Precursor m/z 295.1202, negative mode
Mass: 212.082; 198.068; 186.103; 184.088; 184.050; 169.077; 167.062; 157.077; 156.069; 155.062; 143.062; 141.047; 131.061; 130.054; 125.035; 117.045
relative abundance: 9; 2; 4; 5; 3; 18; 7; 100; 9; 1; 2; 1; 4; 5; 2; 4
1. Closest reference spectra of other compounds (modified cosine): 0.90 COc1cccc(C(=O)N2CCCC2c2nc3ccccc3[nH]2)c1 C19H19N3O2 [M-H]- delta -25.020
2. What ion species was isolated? [M-H]-
3. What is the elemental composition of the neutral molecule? C16H16N4O2
4. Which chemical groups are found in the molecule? amide, benzene ring, pyrrolidine, imidazole
5. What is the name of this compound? 2-[1-(3-methyl-1,2-oxazole-5-carbonyl)pyrrolidin-2-yl]-1H-1,3-benzodiazole
6. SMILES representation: c12ccccc1[nH]c(C1CCCN1C(=O)c1cc(C)no1)n2
7. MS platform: Bruker timsTOF Pro 2
8. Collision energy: 40 eV
9. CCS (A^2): 181.5
